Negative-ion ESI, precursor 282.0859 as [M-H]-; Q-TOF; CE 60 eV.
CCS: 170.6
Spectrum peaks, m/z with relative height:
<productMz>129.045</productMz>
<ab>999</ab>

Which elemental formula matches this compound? C13H12F3N3O. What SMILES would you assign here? O=C(NCCCC(F)(F)F)c1ccnc2ccncc12.
